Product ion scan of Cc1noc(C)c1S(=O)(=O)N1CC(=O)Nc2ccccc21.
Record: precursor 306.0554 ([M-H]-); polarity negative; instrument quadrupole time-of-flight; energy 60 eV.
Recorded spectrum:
# m/z,Height [%],Ion
65.9989,74,
79.9561,2,O3S-
96.0460,100,C5H6NO-
117.0446,19,C7H5N2-
117.0512,18,
145.0397,25,C8H5N2O-
145.0440,6,C5H9N2OS-
145.0475,7,
